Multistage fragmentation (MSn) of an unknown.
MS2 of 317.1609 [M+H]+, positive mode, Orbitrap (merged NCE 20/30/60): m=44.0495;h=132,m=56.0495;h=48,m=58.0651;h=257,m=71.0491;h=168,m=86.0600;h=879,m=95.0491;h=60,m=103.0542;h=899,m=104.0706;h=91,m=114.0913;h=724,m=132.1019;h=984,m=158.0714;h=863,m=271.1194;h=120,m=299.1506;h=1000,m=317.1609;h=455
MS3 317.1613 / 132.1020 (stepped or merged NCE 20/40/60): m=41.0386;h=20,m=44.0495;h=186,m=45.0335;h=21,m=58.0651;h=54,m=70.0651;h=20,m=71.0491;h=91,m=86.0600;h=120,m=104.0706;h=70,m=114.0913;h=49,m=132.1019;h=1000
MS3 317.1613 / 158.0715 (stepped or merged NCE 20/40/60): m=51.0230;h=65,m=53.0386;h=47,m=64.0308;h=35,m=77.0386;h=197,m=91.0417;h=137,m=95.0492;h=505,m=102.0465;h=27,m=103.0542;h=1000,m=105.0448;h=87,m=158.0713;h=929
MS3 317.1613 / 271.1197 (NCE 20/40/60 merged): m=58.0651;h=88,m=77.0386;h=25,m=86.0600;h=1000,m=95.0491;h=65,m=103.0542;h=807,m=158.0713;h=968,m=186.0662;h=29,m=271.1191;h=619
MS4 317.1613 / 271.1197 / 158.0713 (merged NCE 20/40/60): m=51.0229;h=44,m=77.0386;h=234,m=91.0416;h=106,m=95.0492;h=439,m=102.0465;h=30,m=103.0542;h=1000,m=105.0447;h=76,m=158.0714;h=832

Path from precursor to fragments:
C16H21N4O3+, minus C10H7N3O gives C6H14NO2+
C16H21N4O3+, minus C7H13NO3 gives C9H8N3+
C16H21N4O3+, minus C2H6O gives C14H15N4O2+, minus C5H7NO2 gives C9H8N3+
FORMULA	C16H20N4O3
SMILES	O=C(Cc1cnn(-c2ccccc2)n1)N1CCOCC1CCO
